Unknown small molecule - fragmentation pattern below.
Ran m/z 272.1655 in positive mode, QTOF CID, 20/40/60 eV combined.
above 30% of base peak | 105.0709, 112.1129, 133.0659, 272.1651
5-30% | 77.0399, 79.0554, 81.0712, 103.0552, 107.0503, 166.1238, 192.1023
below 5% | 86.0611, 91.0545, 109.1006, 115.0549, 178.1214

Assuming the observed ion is [M+H-H2O]+, M is 272.1655 + 17.0033 = 289.1688 Da.
How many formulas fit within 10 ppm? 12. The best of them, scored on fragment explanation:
C17H23NO3 +3.4 ppm, 99%
C12H24ClN5O +6.4 ppm, 95%
C11H24N5O2P +7.0 ppm, 99%
C10H20FN7O2 +8.8 ppm, 99%
Coverage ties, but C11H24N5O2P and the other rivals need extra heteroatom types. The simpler C17H23NO3 is right (+3.4 ppm; RDBE 7).
Top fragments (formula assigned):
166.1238 C10H16NO+, loss of C7H6O
133.0659 C9H9O+, loss of C8H13NO
112.1129 C7H14N+, loss of C10H8O2
105.0709 C8H9+, loss of C9H13NO2
81.0712 C6H9+, loss of C11H13NO2
Observed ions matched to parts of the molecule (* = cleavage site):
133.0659 *C1CCc2ccccc2O1
112.1129 *N(C)CC1(*)CCCC1
105.0709 *CCc1ccccc1*
81.0712 *CC1(*)CCCC1
Structure: C(N(C)C(=O)C1CCc2ccccc2O1)C1(O)CCCC1 (C17H23NO3).
